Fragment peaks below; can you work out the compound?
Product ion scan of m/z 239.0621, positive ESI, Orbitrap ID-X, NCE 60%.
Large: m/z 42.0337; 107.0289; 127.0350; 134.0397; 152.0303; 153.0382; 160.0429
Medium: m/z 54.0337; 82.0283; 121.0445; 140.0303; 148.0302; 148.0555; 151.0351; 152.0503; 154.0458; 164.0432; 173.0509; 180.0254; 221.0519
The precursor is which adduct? [M+H]+. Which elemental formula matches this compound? C11H8F2N2O2. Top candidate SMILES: Cn1cc(C(=O)O)c(-c2ccc(F)cc2F)n1.
